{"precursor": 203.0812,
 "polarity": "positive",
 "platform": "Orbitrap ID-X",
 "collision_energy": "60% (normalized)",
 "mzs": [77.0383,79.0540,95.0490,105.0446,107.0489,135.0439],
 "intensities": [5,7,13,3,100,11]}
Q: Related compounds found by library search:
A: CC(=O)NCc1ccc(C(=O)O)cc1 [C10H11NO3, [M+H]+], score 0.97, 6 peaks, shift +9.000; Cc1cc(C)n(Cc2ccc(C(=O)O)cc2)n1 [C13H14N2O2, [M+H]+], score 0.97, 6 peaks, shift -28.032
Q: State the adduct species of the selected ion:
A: [M+H]+
Q: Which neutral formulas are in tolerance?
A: C11H10N2O2 (-1.5 ppm), C8H14ClF3 (+1.5 ppm), C6H11ClN6 (+2.7 ppm); 4 CHNOPSFCl formulas within 5 ppm
Q: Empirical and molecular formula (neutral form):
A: C11H10N2O2
Q: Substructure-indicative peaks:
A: 77.0383 = phenyl
Q: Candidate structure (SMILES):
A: O=C(O)c1ccc(Cn2ccnc2)cc1
Q: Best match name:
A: 4-(1H-imidazol-1-ylmethyl)benzoic acid
